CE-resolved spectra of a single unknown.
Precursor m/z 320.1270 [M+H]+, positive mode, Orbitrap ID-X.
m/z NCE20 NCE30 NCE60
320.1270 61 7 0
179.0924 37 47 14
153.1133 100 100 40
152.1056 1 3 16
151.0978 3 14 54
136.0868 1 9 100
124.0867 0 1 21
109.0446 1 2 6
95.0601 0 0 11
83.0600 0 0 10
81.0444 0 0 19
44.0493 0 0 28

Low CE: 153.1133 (C7H13N4+) most intense. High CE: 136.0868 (C7H10N3+) most intense.
{"fragments": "179.0924 C8H11N4O+; 153.1133 C7H13N4+; 152.1056 C7H12N4+; 151.0978 C7H11N4+; 136.0868 C7H10N3+; 124.0867 C6H10N3+; 95.0601 C5H7N2+; 81.0444 C4H5N2+", "formula": "C15H18ClN5O", "smiles": "Cc1ccc(NC(=O)NCc2ccnc(N(C)C)n2)cc1Cl"}
